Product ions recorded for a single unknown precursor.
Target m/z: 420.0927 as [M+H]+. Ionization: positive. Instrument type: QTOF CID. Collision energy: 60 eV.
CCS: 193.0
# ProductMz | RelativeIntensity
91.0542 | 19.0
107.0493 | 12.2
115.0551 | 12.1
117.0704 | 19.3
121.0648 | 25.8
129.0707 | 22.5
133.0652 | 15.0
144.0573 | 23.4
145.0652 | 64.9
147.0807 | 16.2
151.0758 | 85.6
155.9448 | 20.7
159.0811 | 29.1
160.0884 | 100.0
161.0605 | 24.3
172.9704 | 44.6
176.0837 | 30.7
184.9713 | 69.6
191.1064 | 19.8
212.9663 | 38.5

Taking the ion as [M+H]+, the neutral mass is 420.0927 - 1.0073 = 419.0854 Da.
The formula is C19H22BrN3O3 (+2.3 ppm, RDBE 10).
Annotated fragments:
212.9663 C7H6BrN2O+, loss of C12H17NO2
184.9713 C6H6BrN2+, loss of C13H17NO3
176.0837 C9H10N3O+, loss of C10H13BrO2
172.9704 C5H6BrN2+, loss of C14H17NO3
160.0884 C9H10N3+, loss of C10H13BrO3
151.0758 C9H11O2+, loss of C10H12BrN3O
145.0652 C10H9O+, loss of C9H14BrN3O2
Solution: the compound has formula C19H22BrN3O3 and SMILES COc1ccc(C2CCCN2CC(=O)Nc2ccc(Br)cn2)cc1OC.
